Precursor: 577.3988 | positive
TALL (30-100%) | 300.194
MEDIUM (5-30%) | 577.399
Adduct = [2M+Na]+
Neutral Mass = 277.2042
Formula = C17H27NO2
Instrument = Bruker timsTOF Pro 2
Collision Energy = 20/40/60 eV combined
Ccs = 243.2
